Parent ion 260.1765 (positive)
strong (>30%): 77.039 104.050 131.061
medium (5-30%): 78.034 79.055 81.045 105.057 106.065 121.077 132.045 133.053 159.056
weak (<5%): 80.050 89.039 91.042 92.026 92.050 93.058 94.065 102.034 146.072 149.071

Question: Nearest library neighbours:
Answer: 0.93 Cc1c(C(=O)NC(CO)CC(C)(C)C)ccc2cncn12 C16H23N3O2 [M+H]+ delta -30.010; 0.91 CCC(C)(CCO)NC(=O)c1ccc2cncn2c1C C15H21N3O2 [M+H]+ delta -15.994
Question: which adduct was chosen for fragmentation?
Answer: [M+H]+
Question: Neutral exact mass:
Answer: 259.1685
Question: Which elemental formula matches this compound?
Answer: C15H21N3O
Question: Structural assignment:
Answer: Cc1c(C(=O)NC(C)C(C)(C)C)ccc2cncn12
Question: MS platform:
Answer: Bruker timsTOF Pro 2
Question: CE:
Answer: 60 eV
Question: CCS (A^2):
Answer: 170.2
